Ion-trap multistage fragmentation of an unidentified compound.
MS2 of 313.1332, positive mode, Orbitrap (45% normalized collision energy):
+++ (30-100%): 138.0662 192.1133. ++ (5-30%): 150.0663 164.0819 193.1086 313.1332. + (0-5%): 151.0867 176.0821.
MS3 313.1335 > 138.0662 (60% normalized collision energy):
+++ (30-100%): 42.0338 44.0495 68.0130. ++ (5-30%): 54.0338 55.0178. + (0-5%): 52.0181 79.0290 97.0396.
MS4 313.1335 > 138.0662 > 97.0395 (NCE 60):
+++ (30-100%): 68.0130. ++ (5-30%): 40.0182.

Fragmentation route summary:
C13H21N4O3S+ -(C7H13NO2S)-> C6H8N3O+ -(C2H3N)-> C4H5N2O+
Question: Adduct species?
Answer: [M+H]+
Question: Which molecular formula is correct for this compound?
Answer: C13H20N4O3S
Question: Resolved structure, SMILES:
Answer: COc1cc(N2CCC(NS(=O)(=O)C3CC3)CC2)ncn1
